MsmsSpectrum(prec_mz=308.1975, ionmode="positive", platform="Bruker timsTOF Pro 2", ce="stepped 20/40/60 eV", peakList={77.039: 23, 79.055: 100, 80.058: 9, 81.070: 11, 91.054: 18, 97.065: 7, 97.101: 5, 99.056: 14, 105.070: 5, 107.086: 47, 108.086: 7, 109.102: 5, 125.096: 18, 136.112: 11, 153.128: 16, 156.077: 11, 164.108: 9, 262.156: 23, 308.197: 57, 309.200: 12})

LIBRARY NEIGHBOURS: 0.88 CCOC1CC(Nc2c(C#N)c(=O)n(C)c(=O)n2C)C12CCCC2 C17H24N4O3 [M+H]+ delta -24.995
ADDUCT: [M+H]+
FORMULA: C16H25N3O3
FRAGMENTS: 107.086 C8H11+, 79.055 C6H7+, 77.039 C6H5+
GROUPS: amide; secondary amine
SMILES: CCOC1CC(NCC(=O)Nc2cc(C)on2)C12CCCC2
